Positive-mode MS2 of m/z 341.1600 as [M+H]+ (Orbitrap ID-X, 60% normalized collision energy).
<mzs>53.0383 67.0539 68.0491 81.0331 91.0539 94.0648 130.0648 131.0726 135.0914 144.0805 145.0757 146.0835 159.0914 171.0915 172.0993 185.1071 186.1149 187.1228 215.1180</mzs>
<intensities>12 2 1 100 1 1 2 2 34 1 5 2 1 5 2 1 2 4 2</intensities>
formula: C18H20N4O3
smiles: Cc1cc(C(=O)N(Cc2cc(C3CC3)n(C)n2)Cc2ccco2)no1
